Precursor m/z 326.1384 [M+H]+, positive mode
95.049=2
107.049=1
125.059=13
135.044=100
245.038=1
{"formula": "C19H19NO4", "diagnostic_ions": "135.044 = methylenedioxybenzyl or methoxybenzoyl", "smiles": "COc1cccc(C(=O)NCC(OC)c2cc3ccccc3o2)c1", "instrument": "Orbitrap ID-X", "collision_energy": "45% (normalized)"}
